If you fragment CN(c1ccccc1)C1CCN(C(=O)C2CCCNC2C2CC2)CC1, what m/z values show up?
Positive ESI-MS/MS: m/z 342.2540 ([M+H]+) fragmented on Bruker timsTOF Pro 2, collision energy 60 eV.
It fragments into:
#peak_mz Height label
79.0550 0.20 C6H7+
82.0661 0.58 C5H8N+
84.0816 0.47 C5H10N+
91.0551 0.24 C7H7+
93.0579 0.18 C6H7N+
108.0814 0.22 C7H10N+
112.0766 0.53 C6H10NO+
118.0661 0.18 C8H8N+
124.1132 0.78 C8H14N+
131.0738 0.25 C9H9N+
132.0819 1.00 C9H10N+
146.0977 0.61 C10H12N+
152.1083 0.30 C9H14NO+
160.1132 0.23 C11H14N+
189.1033 0.83 C11H13N2O+
